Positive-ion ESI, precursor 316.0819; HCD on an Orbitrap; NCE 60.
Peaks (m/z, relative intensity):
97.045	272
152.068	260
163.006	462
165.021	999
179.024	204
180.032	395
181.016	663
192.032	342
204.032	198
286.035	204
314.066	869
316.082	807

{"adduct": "[M+H]+", "precursor_ion": "C14H14ClF3N3+", "formula": "C14H13ClF3N3", "smiles": "FC(F)(F)C1CCN(c2cnc3cc(Cl)ccc3n2)CC1", "name": "6-chloro-2-[4-(trifluoromethyl)piperidin-1-yl]quinoxaline"}
